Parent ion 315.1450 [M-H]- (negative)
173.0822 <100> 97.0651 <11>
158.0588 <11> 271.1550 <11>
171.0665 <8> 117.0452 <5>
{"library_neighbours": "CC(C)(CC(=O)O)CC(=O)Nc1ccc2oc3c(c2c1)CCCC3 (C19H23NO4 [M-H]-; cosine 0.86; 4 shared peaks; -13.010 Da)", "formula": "C16H20N4O3", "smiles": "Cn1cnnc1-c1cccc(NC(=O)CC(C)(C)CC(=O)O)c1", "name": "3,3-dimethyl-5-{[3-(4-methyl-4H-1,2,4-triazol-3-yl)phenyl]amino}-5-oxopentanoic acid", "instrument": "Orbitrap ID-X", "collision_energy": "60% (normalized)"}
